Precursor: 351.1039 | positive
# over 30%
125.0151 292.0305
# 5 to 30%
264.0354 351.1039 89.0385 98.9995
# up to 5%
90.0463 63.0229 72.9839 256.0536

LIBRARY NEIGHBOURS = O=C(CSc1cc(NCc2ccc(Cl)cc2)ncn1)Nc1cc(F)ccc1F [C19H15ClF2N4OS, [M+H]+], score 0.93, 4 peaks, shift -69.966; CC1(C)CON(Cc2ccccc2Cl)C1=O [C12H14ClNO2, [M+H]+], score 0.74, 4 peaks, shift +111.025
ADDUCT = [M+H]+
NEUTRAL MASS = 350.0968
FORMULA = C16H19ClN4OS
GROUPS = amide, thioether, benzene ring, pyrimidine, aryl chloride
SMILES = CCCNC(=O)CSc1cc(NCc2ccc(Cl)cc2)ncn1
INSTRUMENT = Orbitrap ID-X, MSn scans merged into one pseudo-MS2
COLLISION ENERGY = stepped or merged NCE 20/30/40/60
